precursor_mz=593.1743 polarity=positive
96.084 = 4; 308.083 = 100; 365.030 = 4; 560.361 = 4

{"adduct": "[2M+Na]+", "formula": "C15H15N3OS", "instrument": "Bruker timsTOF Pro 2", "collision_energy": "60 eV", "ccs": "230.1"}
